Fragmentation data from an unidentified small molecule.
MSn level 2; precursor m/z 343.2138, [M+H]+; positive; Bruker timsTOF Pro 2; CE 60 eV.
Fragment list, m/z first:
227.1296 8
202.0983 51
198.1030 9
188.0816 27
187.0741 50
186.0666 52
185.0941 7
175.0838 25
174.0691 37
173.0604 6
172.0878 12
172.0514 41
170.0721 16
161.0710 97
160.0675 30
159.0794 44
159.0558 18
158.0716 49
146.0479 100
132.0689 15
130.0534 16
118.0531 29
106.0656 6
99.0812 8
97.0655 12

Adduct [M+H]+ -> M = 343.2138 - 1.0073 = 342.2065 Da
Candidates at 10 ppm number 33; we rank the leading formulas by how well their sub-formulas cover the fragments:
C19H26N4O2 +2.8 ppm, 88%
C12H23FN10O +7.3 ppm, 54%
C10H28FN8O2P +2.4 ppm, 45%
C17H25F3N4 +9.9 ppm, 38%
C14H27ClN8 +5.3 ppm, 35%
Result: C19H26N4O2 explains the most MS/MS signal at +2.8 ppm, RDBE 9.
What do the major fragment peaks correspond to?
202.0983 C11H12N3O+, loss of C8H15NO
188.0816 C10H10N3O+, loss of C9H17NO
186.0666 C10H8N3O+, loss of C9H19NO
172.0514 C9H6N3O+, loss of C10H21NO
161.0710 C9H9N2O+, loss of C10H18N2O
159.0558 C9H7N2O+, loss of C10H20N2O
158.0716 C9H8N3+, loss of C10H19NO2
146.0479 C8H6N2O+, loss of C11H21N2O
118.0531 C7H6N2+, loss of C12H21N2O2
The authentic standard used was 5-methoxy-4-{4-[(oxan-4-yl)methyl]piperazin-1-yl}quinazoline, C19H26N4O2, SMILES COc1cccc2ncnc(N3CCN(CC4CCOCC4)CC3)c12.
